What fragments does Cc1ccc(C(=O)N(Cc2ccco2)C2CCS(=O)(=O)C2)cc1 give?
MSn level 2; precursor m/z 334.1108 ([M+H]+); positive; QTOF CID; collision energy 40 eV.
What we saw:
mz: 81.0336 119.0497 91.0546
I(rel): 100 21 7
ion: [C5H5O+] [C8H7O+] [C7H7+]
